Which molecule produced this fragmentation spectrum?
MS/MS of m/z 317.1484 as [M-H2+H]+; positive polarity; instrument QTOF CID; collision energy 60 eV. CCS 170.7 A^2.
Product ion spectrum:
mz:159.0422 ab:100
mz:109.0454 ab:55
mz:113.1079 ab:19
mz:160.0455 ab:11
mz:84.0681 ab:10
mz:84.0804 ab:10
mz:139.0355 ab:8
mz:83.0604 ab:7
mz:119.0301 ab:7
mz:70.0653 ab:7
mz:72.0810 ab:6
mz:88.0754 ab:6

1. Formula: C17H22N2O4
2. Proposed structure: COc1ccc(C(=O)NC2CCC(=O)NC2)c(OCC2CC2)c1
